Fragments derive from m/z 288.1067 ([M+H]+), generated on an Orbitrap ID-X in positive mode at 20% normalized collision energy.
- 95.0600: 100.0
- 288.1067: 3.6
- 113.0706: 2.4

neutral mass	287.0994
candidate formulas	C11H12F3N5O (+0.1 ppm), C7H18ClN5O5 (-0.8 ppm), C10H19F2NO4S (-3.0 ppm), C8H13F4N5O2 (-3.9 ppm); 16 CHNOPSFCl formulas within 5 ppm
formula	C11H12F3N5O
precursor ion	C11H13F3N5O+
fragments	95.0600 C5H7N2+
groups	amide, pyrazole, trifluoromethyl
name	1-methyl-N-[(1-methyl-1H-pyrazol-3-yl)methyl]-5-(trifluoromethyl)-1H-pyrazole-3-carboxamide
smiles	Cn1ccc(CNC(=O)c2cc(C(F)(F)F)n(C)n2)n1
